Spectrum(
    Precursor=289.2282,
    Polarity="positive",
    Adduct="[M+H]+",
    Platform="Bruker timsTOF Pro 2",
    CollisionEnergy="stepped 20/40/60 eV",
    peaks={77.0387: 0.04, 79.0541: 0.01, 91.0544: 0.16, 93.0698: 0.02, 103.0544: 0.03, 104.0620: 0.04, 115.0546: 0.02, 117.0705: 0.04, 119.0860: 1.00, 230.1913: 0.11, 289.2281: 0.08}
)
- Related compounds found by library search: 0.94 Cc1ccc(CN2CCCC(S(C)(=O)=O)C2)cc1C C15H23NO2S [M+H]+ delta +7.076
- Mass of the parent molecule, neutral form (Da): 288.2202
- Formulas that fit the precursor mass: C18H28N2O (+2.6 ppm), C11H25FN8 (+8.0 ppm), C15H32N2OS (-9.1 ppm); 6 CHNOPSFCl formulas within 10 ppm
- Which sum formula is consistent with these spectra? C18H28N2O
- What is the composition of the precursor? C18H29N2O+
- Enter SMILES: Cc1ccc(CNC(CC(N)=O)C2CCCCC2)c(C)c1
